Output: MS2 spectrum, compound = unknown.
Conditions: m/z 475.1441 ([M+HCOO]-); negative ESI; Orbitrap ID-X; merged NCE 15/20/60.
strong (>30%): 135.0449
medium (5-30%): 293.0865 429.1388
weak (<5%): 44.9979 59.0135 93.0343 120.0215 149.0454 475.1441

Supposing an [M+HCOO]- ion, M works out to 475.1441 - 44.9982 = 430.1459 Da.
There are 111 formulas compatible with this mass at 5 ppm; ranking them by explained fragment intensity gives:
C18H29F3O4S2 -0.1 ppm, 100%
C16H18N10O5 -0.6 ppm, 100%
C19H26O11 -3.8 ppm, 100%
Tied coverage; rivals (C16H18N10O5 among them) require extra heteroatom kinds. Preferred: C19H26O11, -3.8 ppm, RDBE 7.
MS2 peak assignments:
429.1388 C19H25O11-, loss of formic acid from the adduct (CH2O2)
293.0865 C11H17O9-, loss of C9H10O4
135.0449 C8H7O2-, loss of C12H20O11
93.0343 C6H5O-, loss of C14H22O12
Substructure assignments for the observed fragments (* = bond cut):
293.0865 *C1OC(COC2OCC(O)C(O)C2O)C(O)C(O)C1O
135.0449 *Oc1ccc(C(C)=O)cc1
93.0343 *Oc1ccc(*)cc1
Structural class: Organic oxygen compounds > Organooxygen compounds > Carbohydrates and carbohydrate conjugates
Thus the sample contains Bungeiside C (C19H26O11), drawn as CC(=O)c1ccc(OC2OC(COC3OCC(O)C(O)C3O)C(O)C(O)C2O)cc1.
